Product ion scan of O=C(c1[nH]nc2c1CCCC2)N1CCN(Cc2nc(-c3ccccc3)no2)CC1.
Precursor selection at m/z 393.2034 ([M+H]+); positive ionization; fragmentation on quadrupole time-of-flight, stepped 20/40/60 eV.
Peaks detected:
247.157 100 C13H19N4O+
149.072 71 C8H9N2O+
192.114 22 C10H14N3O+
393.204 10 C21H25N6O2+
99.092 8 C5H11N2+
148.088 4 C8H10N3+
218.130 2 C12H16N3O+
